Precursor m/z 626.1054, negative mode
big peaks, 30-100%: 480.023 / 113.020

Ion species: [M+Cl]-
Top-ranked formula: C29H28F3NO5S2
Top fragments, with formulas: 113.020 C6H3F2-
Q: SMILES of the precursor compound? Cc1cc(C)c(S(=O)(=O)N(Cc2ccc(-c3cccc(S(C)(=O)=O)c3)cc2)Cc2ccc(C(F)(F)F)o2)c(C)c1
MS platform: Orbitrap ID-X
Energy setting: NCE 15/20/60 merged
